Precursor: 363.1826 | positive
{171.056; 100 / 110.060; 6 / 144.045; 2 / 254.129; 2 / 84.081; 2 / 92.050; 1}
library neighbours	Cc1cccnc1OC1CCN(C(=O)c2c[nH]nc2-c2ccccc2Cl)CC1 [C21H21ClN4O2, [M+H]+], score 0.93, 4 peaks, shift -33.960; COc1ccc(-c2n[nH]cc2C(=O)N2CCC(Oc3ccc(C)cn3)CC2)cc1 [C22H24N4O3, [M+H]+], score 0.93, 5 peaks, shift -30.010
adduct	[M+H]+
formula	C21H22N4O2
fragments	171.056 C10H7N2O+, 110.060 C6H8NO+
smiles	Cc1ccc(OC2CCN(C(=O)c3c[nH]nc3-c3ccccc3)CC2)nc1
name	5-methyl-2-{[1-(3-phenyl-1H-pyrazole-4-carbonyl)piperidin-4-yl]oxy}pyridine
instrument	Bruker timsTOF Pro 2
collision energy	40 eV
ccs	182.5
